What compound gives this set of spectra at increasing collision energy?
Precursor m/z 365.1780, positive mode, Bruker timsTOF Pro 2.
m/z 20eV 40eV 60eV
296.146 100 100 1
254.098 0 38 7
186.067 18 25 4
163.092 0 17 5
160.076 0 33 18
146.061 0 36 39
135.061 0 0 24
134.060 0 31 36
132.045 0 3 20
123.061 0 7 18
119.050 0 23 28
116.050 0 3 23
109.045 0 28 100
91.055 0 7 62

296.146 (C19H19FNO+) dominates at low energy and 109.045 (C7H6F+) at high energy.
Question: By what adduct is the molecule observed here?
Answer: [M+H]+
Question: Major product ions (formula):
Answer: 296.146 C19H19FNO+, 254.098 C16H13FNO+, 186.067 C10H8N3O+, 163.092 C11H12F+, 160.076 C10H10NO+, 146.061 C9H8NO+, 135.061 C9H8F+, 134.060 C8H8NO+
Question: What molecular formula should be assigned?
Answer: C21H21FN4O
Question: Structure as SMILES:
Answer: CC1CC(c2ccc(F)cc2)CN1C(=O)c1ccccc1Cn1cncn1
